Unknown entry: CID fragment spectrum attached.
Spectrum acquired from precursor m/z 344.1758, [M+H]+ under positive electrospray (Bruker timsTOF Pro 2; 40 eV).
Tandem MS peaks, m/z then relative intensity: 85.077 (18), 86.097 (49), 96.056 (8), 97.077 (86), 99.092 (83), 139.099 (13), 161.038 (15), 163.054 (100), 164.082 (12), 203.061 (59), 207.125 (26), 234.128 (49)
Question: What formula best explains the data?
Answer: C14H25N5O3S
Question: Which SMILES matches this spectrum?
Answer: CC(C)N(C)S(=O)(=O)N1CCN(Cc2noc(C3CC3)n2)CC1
